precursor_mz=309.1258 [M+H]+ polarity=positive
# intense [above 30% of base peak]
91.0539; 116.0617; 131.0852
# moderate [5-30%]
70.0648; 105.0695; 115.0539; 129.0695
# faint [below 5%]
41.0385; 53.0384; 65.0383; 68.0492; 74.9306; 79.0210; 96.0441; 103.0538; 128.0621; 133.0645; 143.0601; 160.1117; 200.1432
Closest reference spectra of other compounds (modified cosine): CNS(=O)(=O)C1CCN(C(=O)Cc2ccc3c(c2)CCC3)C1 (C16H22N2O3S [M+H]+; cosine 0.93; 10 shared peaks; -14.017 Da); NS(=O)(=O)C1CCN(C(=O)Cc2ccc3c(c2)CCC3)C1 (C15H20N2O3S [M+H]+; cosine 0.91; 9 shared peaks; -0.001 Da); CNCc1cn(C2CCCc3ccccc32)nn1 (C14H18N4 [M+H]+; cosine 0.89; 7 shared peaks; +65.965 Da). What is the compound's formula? C15H20N2O3S. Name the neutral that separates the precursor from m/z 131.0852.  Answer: C5H10N2O3S. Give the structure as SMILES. Cc1cccc(C2(C(=O)N3CCC(S(N)(=O)=O)C3)CC2)c1. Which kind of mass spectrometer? Orbitrap ID-X. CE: NCE 60.
